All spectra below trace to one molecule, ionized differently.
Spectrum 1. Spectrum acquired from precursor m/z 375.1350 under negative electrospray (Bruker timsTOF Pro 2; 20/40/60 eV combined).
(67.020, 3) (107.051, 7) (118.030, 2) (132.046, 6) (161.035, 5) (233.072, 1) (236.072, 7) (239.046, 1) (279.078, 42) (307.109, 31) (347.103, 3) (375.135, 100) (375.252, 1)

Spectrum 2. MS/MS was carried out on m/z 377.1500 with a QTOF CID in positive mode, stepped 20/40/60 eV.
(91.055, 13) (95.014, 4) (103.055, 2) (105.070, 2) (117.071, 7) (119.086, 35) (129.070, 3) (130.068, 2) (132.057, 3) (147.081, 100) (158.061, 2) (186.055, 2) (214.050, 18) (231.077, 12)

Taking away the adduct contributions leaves 376.1423 from 375.1350 as [M-H]-, 376.1427 from 377.1500 as [M+H]+.
What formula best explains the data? C22H20N2O4
Peak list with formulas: from the [M+H]+ precursor, 231.077 C12H11N2O3+, 214.050 C12H8NO3+, 147.081 C10H11O+, 119.086 C9H11+, 91.055 C7H7+
In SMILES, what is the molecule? Cc1cccc2c1OCCC2NC(=O)c1cccc(NC(=O)c2ccco2)c1
